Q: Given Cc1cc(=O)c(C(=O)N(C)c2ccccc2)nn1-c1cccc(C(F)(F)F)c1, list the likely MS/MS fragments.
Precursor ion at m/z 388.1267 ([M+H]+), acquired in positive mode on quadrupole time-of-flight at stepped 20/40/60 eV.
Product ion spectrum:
strong (>30%): 253.0596 388.1284
medium (5-30%): 281.0541 205.0580 155.0614 156.0689 184.0415
weak (<5%): 210.0409
